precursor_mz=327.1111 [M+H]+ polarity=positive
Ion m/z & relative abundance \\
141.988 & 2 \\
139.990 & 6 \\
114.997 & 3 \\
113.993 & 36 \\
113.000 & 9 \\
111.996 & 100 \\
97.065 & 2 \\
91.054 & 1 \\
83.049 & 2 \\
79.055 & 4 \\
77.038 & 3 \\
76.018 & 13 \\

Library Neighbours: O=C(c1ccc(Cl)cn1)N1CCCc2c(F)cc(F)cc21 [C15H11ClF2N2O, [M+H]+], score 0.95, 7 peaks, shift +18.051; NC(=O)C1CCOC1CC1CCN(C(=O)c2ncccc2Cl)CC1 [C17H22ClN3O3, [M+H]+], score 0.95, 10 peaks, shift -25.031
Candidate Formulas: C15H19ClN2O4 (+1.5 ppm), C16H20ClFN2S (+5.7 ppm), C18H15FN2O3 (-8.7 ppm); 63 CHNOPSFCl formulas within 10 ppm
Formula: C15H19ClN2O4
Fragments: 139.990 C6H3ClNO+; 111.996 C5H3ClN+; 79.055 C6H7+; 77.038 C6H5+; 76.018 C5H2N+
Name: 1-(5-chloropyridine-2-amido)-3-ethoxy-2,2-dimethylcyclobutane-1-carboxylic acid
Smiles: CCOC1CC(NC(=O)c2ccc(Cl)cn2)(C(=O)O)C1(C)C
Instrument: Bruker timsTOF Pro 2
Collision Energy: 60 eV
Ccs: 171.9
